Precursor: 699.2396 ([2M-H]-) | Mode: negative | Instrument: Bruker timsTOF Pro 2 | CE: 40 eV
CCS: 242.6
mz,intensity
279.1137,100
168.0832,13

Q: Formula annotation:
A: C18H17F3N2O2
Q: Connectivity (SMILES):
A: Cc1ccc(-c2cncc(C(=O)N3CCC(O)(C(F)(F)F)C3)c2)cc1
